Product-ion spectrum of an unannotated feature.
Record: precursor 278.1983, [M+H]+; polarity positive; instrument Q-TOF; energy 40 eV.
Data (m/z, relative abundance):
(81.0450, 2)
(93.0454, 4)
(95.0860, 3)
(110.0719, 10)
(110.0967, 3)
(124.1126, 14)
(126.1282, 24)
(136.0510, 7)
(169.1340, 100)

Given [M+H]+, one obtains M = 278.1983 - 1.0073 = 277.1910 Da.
At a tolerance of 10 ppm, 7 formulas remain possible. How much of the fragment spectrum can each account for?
C11H24FN5O2 -1.4 ppm, 86%
C14H23N5O +2.8 ppm, 100%
C12H28N3O2P -3.2 ppm, 89%
The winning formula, C14H23N5O, shows a +2.8 ppm deviation and RDBE 6.
Here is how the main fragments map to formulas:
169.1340 C9H17N2O+, loss of C5H7N3
136.0510 C6H6N3O+, loss of C8H18N2
126.1282 C8H16N+, loss of C6H8N4O
124.1126 C8H14N+, loss of C6H10N4O
110.0719 C5H8N3+, loss of C9H16N2O
95.0860 C7H11+, loss of C7H13N5O
93.0454 C5H5N2+, loss of C9H19N3O
Substructure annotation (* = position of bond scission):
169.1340 *C(=O)NCC1CCCCN(C)C1
136.0510 *C(=O)NCc1ncccn1
126.1282 *CC1CCCCN(C)C1
124.1126 *CC1CCCCN(C)C1
Compound: CN1CCCCC(CNC(=O)NCc2ncccn2)C1; Formula: C14H23N5O
A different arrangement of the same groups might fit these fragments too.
